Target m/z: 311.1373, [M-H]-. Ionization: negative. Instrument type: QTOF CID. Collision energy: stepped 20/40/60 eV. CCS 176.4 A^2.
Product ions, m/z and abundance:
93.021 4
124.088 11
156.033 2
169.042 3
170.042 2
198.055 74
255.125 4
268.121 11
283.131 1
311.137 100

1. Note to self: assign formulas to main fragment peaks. 124.088 C6H10N3-; 93.021 C3HN4-
2. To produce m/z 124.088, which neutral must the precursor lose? C8H5N5O
3. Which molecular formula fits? C14H16N8O
4. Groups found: amide, benzene ring
5. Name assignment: 1-tert-butyl-N-[2-(2H-1,2,3,4-tetrazol-5-yl)phenyl]-1H-1,2,4-triazole-3-carboxamide
6. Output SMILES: CC(C)(C)n1cnc(C(=O)Nc2ccccc2-c2nn[nH]n2)n1
